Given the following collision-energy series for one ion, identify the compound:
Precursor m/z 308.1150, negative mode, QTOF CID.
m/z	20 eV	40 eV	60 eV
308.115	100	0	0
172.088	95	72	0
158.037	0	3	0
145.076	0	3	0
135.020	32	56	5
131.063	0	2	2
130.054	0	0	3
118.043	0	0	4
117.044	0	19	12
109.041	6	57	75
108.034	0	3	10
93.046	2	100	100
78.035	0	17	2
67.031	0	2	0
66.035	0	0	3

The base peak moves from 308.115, C16H14N5O2-, at the lowest energy to 93.046, C5H5N2-, at the highest.
1. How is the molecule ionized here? [M-H]-
2. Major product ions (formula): 172.088 C10H10N3-, 135.020 C6H3N2O2-, 109.041 C5H5N2O-, 93.046 C5H5N2-, 78.035 C5H4N-
3. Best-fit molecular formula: C16H15N5O2
4. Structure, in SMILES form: CCc1c(C(=O)Nc2cccnc2O)cnn1-c1ccccn1
